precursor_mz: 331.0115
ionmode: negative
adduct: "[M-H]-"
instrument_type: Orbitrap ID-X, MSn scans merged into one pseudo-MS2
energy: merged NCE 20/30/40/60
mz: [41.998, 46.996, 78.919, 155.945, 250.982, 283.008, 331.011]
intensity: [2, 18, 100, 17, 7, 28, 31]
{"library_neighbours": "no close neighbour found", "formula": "C12H17BrN2O2S", "precursor_ion": "C12H16BrN2O2S-", "fragments": "283.008 C11H12BrN2O2-, 250.982 C10H8BrN2O-, 155.945 C5H3BrN-, 78.919 Br-, 46.996 CH3S-", "groups": "amide; methoxy; thioether; pyridine; aryl bromide", "smiles": "COC(CCSC)CNC(=O)c1cncc(Br)c1"}
